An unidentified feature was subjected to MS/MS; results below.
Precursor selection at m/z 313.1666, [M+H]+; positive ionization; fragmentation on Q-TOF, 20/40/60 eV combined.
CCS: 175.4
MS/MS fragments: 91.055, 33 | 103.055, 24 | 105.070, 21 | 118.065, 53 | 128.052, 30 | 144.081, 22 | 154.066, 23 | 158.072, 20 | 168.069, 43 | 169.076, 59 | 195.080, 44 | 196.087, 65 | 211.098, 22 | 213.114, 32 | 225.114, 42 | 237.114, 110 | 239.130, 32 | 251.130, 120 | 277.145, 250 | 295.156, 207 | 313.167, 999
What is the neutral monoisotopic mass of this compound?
312.1586
Formula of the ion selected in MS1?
C17H21N4O2+
Determine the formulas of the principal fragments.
295.156 C17H19N4O+, 277.145 C17H17N4+, 251.130 C15H15N4+
Give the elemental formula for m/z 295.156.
C17H19N4O+
Which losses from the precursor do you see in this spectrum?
H2O (water) to 295.156, H4O2 (two waters) to 277.145
Signature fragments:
91.055 = benzyl/tropylium
Assigned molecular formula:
C17H20N4O2
Total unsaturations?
10
Substructure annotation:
alcohol, benzene ring, piperidine, pyrimidine
Candidate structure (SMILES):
OC1CC(O)CN(c2nccc(N3Cc4ccccc4C3)n2)C1
